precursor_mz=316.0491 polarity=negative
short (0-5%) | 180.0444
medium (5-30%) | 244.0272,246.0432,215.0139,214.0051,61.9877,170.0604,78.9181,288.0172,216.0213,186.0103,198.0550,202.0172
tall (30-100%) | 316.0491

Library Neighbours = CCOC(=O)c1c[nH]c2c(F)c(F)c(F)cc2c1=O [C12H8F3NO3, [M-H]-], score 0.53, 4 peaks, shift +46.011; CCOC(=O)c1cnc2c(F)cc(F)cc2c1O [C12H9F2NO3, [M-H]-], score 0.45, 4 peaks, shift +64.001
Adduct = [M-H]-
Formula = C15H12ClN3O3
Precursor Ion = C15H11ClN3O3-
Fragments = 288.0172 C13H7ClN3O3-, 246.0432 C12H9ClN3O-, 244.0272 C12H7ClN3O-
Smiles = CCOC(=O)c1cnc2cc(-c3ccccc3Cl)[nH]n2c1=O
Instrument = Orbitrap ID-X
Collision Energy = merged NCE 20/45/60
